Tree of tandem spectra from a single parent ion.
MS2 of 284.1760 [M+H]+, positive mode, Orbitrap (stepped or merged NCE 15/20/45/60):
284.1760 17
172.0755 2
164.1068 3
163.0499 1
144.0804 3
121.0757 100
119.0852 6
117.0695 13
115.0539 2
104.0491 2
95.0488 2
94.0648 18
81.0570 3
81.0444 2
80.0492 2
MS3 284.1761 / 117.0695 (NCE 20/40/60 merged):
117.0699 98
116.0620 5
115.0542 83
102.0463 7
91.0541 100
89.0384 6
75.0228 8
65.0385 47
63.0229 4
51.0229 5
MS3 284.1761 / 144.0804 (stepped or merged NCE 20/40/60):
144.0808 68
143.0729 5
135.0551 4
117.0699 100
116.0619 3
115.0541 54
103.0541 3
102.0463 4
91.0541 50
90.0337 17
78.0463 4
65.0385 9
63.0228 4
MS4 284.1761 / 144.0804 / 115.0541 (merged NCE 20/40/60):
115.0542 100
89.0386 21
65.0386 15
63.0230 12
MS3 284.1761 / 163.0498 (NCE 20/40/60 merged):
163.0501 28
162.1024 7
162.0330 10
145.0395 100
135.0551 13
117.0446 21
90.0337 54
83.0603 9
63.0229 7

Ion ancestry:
C17H22N3O+, minus C8H13N3O gives C9H9+
C17H22N3O+, minus C7H12N2O gives C10H10N+, minus CH3N gives C9H7+
formula	C17H21N3O
smiles	CCc1cccc(CC(=O)NC2CCCc3cn[nH]c32)c1
